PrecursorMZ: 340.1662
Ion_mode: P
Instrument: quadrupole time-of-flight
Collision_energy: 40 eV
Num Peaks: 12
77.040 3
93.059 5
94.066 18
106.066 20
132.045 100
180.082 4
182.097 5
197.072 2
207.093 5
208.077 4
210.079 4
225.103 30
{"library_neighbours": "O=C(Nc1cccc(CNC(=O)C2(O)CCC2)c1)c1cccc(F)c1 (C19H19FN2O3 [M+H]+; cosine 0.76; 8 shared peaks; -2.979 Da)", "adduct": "[M+H]+", "candidate_formulas": "C19H21N3O3 (+1.9 ppm), C17H26NO4P (-3.0 ppm), C11H25N5O5S (+3.8 ppm); 44 CHNOPSFCl formulas within 10 ppm", "formula": "C19H21N3O3", "fragments": "225.103 C14H13N2O+, 210.079 C13H10N2O+, 208.077 C14H10NO+, 207.093 C14H11N2+, 132.045 C8H6NO+, 106.066 C7H8N+, 94.066 C6H8N+, 93.059 C6H7N+", "diagnostic_ions": "77.040 = phenyl", "smiles": "O=C(Nc1ccccc1)Nc1cccc(CNC(=O)C2CCOC2)c1"}
